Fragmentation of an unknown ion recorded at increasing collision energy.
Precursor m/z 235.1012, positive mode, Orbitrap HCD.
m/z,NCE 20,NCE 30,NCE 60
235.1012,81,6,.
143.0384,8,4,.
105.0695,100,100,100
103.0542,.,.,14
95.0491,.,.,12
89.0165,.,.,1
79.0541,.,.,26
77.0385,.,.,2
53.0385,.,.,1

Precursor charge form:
[M+H]+
What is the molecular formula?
C11H14N4S
Propose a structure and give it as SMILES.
CSc1n[nH]c(NCc2cccc(C)c2)n1
